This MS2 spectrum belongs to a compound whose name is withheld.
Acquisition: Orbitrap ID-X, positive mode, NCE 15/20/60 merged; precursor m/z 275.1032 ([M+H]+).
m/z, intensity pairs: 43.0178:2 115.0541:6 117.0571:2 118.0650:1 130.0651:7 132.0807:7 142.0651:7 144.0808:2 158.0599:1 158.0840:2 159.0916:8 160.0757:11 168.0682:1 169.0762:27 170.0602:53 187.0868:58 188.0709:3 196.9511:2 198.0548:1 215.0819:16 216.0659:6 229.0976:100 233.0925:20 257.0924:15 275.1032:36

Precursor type [M+H]+; M(neutral) = 275.1032 - 1.0073 = 274.0959 Da.
5 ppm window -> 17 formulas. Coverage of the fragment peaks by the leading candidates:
C7H20ClN4O3P -0.8 ppm, 50%
C6H16ClFN6O3 +1.0 ppm, 79%
C14H14N2O4 +2.1 ppm, 100%
Top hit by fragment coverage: C14H14N2O4 [+2.1 ppm, RDBE 9]
Identify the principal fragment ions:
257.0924 C14H13N2O3+, loss of water (H2O)
233.0925 C12H13N2O3+, loss of ketene (C2H2O)
229.0976 C13H13N2O2+, loss of formic acid (or H2O + CO) (CH2O2)
215.0819 C12H11N2O2+, loss of C2H4O2
187.0868 C11H11N2O+, loss of C3H4O3
170.0602 C11H8NO+, loss of C3H7NO3
169.0762 C11H9N2+, loss of C3H6O4
The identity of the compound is CC(=O)NC(Cc1c[nH]c2ccccc(=O)c12)C(=O)O, formula C14H14N2O4.
Molecule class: Organic acids and derivatives > Carboxylic acids and derivatives > Amino acids, peptides, and analogues
